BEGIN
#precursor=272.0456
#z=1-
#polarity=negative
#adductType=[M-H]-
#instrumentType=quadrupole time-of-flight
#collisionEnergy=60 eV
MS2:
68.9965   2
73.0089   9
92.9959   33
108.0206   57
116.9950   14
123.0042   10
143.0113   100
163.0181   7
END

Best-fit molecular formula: C11H7F4N3O
SMILES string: C(=O)(Nc1cc[nH]n1)c1cccc(C(F)(F)F)c1F
